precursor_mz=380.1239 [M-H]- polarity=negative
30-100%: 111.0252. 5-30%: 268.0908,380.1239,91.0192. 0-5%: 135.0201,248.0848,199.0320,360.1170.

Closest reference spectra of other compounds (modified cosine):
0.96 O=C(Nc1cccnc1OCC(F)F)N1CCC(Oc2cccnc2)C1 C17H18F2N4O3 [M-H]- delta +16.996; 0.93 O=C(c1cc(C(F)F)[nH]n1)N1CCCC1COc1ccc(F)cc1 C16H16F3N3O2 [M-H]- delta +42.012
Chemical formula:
C18H18F3N3O3
Precursor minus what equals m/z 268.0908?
C6H5FO
Q: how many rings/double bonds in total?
10
What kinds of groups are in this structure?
urea; benzene ring; pyridine; pyrrolidine; aryl fluoride
Translate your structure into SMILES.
C(=O)(Nc1cccnc1OCC(F)F)N1CCC(Oc2cccc(F)c2)C1
Instrument:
Bruker timsTOF Pro 2
CE:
stepped 20/40/60 eV
CCS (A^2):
191.3
